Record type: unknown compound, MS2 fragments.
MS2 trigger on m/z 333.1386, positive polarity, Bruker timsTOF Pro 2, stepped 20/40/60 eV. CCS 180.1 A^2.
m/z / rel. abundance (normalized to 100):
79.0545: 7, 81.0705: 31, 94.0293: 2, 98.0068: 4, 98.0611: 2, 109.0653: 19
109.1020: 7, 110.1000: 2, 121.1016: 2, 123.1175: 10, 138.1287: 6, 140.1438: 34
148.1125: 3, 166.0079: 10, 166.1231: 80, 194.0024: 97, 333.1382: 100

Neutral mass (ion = [M+H]+): 333.1386 - 1.0073 = 332.1313 Da.
Of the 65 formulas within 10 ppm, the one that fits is C16H20N4O2S (+1.9 ppm, RDBE 9).
Which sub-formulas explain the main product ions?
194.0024 C7H4N3O2S+, loss of C9H17N
166.1231 C10H16NO+, loss of C6H5N3OS
140.1438 C9H18N+, loss of C7H3N3O2S
109.0653 C7H9O+, loss of C9H12N4OS
81.0705 C6H9+, loss of C10H12N4O2S
Matched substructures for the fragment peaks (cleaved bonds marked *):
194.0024 *C(=O)Nc1nnc(-c2ccco2)s1
166.1231 *C(=O)N1CC(C)C2CCCCC21
140.1438 *N1CC(C)C2CCCCC21
81.0705 *C1CCCCC1*
Best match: CC1CN(C(=O)Nc2nnc(-c3ccco3)s2)C2CCCCC12 [C16H20N4O2S]
